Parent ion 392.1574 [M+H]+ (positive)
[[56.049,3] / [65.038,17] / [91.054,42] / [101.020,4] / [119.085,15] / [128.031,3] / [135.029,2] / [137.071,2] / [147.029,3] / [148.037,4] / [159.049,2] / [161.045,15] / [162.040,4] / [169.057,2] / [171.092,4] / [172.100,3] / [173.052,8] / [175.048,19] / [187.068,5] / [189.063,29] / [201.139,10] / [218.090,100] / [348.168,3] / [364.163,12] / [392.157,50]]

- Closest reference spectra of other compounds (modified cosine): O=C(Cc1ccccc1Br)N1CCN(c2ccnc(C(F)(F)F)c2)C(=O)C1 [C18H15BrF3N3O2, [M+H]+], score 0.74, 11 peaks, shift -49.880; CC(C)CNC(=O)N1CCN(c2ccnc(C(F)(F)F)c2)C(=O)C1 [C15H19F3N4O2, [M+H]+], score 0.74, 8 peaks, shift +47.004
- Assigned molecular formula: C20H20F3N3O2
- Main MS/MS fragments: 364.163 C19H21F3N3O+, 218.090 C9H11F3N3+, 201.139 C13H17N2+, 189.063 C8H8F3N2+, 175.048 C7H6F3N2+, 162.040 C6H5F3N2+, 119.085 C9H11+, 91.054 C7H7+
- Diagnostic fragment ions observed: 91.054 = benzyl/tropylium
- Contained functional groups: amide; lactam; benzene ring; pyridine; piperazine; trifluoromethyl
- Annotation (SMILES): CCC(C(=O)N1CCN(c2ccnc(C(F)(F)F)c2)C(=O)C1)c1ccccc1
- Instrument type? Orbitrap ID-X, MSn scans merged into one pseudo-MS2
- Collision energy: stepped or merged NCE 20/30/40/45/60
